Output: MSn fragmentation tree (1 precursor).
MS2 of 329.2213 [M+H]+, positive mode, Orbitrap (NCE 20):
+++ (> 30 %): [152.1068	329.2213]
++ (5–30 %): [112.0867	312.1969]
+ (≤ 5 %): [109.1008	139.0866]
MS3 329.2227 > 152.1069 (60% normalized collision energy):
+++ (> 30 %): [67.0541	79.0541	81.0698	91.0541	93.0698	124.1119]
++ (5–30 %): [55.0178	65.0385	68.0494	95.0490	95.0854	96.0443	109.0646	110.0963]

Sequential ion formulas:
C20H29N2O2+ -(C11H15NO)-> C9H14NO+
FORMULA: C20H28N2O2
SMILES: O=C(CC1CC2CCC(C1)N2)Nc1ccc(OC2CCCC2)cc1
